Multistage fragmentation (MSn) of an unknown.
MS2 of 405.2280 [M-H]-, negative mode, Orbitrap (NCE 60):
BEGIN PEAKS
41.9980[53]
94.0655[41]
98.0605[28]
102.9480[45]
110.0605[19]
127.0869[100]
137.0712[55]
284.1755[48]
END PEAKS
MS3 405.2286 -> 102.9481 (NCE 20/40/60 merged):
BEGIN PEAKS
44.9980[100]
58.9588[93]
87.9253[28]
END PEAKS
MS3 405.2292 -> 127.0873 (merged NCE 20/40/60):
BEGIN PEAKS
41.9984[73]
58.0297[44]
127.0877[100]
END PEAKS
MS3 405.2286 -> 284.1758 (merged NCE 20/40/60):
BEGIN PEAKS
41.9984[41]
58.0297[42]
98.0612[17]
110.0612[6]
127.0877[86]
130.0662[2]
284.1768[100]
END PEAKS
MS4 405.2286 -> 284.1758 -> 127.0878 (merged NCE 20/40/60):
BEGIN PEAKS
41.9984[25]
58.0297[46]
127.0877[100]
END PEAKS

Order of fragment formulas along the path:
C24H29N4O2- -(C18H18N2O)-> C6H11N2O-
C24H29N4O2- -(C7H7NO)-> C17H22N3O- -(C11H11N)-> C6H11N2O-
Formula: C24H30N4O2
Smiles: Cc1ccc2[nH]cc(CCNC(=O)C3CCCN(C(=O)c4[nH]c(C)cc4C)C3)c2c1
Name: 1-(3,5-DIMETHYL-1H-PYRROLE-2-CARBONYL)-N-[2-(5-METHYL-1H-INDOL-3-YL)ETHYL]PIPERIDINE-3-CARBOXAMIDE
